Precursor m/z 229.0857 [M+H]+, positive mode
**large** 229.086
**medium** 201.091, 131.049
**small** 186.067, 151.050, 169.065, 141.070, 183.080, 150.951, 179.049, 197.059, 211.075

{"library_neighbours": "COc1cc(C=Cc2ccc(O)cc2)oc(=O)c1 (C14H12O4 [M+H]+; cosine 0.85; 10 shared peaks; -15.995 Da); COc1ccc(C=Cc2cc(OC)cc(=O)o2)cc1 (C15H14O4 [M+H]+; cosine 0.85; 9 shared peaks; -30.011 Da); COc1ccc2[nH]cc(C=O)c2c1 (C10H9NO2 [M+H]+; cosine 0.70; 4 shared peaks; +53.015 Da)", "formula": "C14H12O3", "class": "Kavalactones", "np_class": "Shikimates and Phenylpropanoids; Styrylpyrones; Kavalactones and derivatives", "groups": "methoxy, benzene ring", "smiles": "c1(C=Cc2cc(OC)cc(=O)o2)ccccc1", "name": "Desmethoxyyangonin", "reported_from": "Piper methysticum, Piper majusculum and 14 more", "instrument": "Orbitrap ID-X", "collision_energy": "NCE 20"}
